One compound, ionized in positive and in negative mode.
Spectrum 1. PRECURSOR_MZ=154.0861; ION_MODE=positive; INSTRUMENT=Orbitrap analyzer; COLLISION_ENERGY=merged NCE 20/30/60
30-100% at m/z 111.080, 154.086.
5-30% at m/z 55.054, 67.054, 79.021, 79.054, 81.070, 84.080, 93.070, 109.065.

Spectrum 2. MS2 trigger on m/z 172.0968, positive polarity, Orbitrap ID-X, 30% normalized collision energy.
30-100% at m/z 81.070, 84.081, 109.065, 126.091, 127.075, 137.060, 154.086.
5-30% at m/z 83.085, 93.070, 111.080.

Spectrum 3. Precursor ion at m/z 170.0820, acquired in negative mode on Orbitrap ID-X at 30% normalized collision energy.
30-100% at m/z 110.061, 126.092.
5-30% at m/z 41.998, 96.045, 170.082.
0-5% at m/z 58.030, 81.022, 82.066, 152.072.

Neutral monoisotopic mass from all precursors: 171.0894 from 154.0861 as [M+H-H2O]+, 171.0895 from 172.0968 as [M+H]+, 171.0893 from 170.0820 as [M-H]-.
- Deduce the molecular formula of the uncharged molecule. C8H13NO3
- Fragment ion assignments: from the [M+H]+ precursor, 154.086 C8H12NO2+, 137.060 C8H9O2+, 126.091 C7H12NO+, 109.065 C7H9O+, 84.081 C5H10N+
- Enter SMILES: CC1(CCC(=O)O)CCC(=O)N1
